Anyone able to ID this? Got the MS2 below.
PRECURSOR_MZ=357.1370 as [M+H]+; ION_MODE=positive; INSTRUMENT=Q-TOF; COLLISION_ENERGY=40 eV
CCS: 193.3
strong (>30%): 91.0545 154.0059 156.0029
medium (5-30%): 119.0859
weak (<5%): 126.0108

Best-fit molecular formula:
C20H21ClN2O2
Tentative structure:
CCC(C(=O)Nc1ccc(C(=O)NC2CC2)c(Cl)c1)c1ccccc1
Identity:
2-chloro-N-cyclopropyl-4-(2-phenylbutanamido)benzamide
